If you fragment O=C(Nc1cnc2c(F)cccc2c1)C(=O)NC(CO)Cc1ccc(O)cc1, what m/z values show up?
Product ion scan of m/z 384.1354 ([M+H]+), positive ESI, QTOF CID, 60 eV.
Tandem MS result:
189.0463 100
169.0401 59
141.0451 16
114.0342 10
107.0497 5
CCS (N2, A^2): 193.8
